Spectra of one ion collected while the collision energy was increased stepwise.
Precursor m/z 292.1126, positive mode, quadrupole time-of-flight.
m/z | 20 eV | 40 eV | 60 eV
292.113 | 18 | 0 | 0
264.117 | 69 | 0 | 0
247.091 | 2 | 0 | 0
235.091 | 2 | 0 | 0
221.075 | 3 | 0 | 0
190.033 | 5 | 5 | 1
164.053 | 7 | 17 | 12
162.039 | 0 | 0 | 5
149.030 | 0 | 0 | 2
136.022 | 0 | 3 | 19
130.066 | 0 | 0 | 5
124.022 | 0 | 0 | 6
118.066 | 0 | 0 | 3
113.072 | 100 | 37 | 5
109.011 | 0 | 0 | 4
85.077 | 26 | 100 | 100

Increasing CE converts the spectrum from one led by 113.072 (C5H9N2O+) to one led by 85.077 (C4H9N2+).
Adduct: [M+H]+. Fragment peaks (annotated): 264.117 C13H18N3OS+; 164.053 C9H10NS+; 136.022 C7H6NS+; 113.072 C5H9N2O+; 85.077 C4H9N2+. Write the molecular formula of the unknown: C14H17N3O2S. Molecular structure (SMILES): O=C1CN(CC(=O)N2CCSc3ccccc32)CCN1.
